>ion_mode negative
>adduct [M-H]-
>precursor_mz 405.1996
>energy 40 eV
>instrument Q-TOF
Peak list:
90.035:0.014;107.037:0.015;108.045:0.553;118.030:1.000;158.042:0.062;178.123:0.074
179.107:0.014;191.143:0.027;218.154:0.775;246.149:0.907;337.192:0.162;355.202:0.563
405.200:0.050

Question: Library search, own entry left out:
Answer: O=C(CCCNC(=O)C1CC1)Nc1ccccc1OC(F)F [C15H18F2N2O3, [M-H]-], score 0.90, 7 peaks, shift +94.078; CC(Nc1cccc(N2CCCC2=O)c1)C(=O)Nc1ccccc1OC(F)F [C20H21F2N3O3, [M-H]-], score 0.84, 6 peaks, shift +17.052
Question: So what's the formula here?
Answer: C22H28F2N2O3
Question: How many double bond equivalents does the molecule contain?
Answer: 9
Question: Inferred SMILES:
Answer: O=C(CCCNC(=O)C12CC3CC(CC(C3)C1)C2)Nc1ccccc1OC(F)F
